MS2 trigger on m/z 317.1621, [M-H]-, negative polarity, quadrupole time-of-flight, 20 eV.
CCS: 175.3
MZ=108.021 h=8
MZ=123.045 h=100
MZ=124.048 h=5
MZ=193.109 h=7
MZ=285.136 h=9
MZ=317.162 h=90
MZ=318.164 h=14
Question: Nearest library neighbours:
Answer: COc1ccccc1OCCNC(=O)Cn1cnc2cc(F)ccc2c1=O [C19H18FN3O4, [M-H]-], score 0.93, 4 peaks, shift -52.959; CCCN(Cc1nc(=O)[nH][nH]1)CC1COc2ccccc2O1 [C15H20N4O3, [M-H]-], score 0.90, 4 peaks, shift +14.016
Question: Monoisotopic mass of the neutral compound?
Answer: 318.1692
Question: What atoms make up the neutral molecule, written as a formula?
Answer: C16H22N4O3
Question: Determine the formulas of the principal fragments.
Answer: 285.136 C15H17N4O2-; 123.045 C7H7O2-; 108.021 C4H2N3O-
Question: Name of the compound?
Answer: 4-[(3S,4S)-4-methoxy-1-[2-(3-methoxyphenoxy)ethyl]pyrrolidin-3-yl]-1H-1,2,3-triazole
Question: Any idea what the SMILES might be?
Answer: COc1cccc(OCCN2CC(OC)C(c3c[nH]nn3)C2)c1
